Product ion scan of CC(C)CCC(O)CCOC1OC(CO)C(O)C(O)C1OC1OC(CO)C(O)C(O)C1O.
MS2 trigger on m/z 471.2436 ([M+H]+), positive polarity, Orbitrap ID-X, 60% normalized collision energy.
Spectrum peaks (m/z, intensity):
strong (>30%): 69.0696 85.0281
medium (5-30%): 55.0541 61.0282 69.0332 83.0852 97.0281 111.1166
